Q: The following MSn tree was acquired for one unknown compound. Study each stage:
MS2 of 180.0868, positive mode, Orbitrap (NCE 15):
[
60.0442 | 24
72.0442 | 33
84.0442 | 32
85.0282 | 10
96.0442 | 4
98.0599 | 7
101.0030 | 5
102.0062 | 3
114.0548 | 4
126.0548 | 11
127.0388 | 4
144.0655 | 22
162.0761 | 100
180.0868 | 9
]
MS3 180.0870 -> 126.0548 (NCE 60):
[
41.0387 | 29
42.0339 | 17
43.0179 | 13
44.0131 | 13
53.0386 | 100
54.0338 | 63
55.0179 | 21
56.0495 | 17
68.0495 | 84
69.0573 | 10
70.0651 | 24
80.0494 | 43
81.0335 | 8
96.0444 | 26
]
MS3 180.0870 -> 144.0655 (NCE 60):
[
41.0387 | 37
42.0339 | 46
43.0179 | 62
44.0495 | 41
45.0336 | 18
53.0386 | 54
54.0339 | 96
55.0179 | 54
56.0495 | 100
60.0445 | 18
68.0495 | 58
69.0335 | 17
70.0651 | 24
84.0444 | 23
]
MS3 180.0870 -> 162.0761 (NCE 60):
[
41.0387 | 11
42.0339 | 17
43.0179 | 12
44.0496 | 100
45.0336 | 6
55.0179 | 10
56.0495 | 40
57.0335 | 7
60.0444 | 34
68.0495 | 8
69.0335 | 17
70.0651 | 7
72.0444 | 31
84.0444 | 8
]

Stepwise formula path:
C6H14NO5+ -(H6O3)-> C6H8NO2+
C6H14NO5+ -(H4O2)-> C6H10NO3+
C6H14NO5+ -(H2O)-> C6H12NO4+
- Note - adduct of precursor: [M+H]+
- Assigned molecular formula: C6H13NO5
- Natural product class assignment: Carbohydrates > Aminosugars and aminoglycosides
- What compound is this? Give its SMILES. C1(N)C(O)OC(CO)C(O)C1O
- Name: 2-Amino-2-Deoxy-D-Glucopyranose
- Anyone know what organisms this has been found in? Escherichia coli
